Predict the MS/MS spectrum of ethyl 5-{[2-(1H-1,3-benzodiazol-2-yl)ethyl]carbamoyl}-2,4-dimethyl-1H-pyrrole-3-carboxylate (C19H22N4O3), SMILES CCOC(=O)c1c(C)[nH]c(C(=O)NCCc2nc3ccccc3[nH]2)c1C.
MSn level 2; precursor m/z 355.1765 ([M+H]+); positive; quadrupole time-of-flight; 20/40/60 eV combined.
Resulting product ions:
92.050 79 C6H6N+, 120.045 34 C7H6NO+, 132.069 57 C8H8N2+, 133.077 610 C8H9N2+, 145.077 477 C9H9N2+, 148.040 27 C8H6NO2+, 162.103 999 C9H12N3+, 166.051 214 C8H8NO3+, 188.083 355 C10H10N3O+, 194.082 108 C10H12NO3+, 355.177 184 C19H23N4O3+
CCS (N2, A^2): 194.2
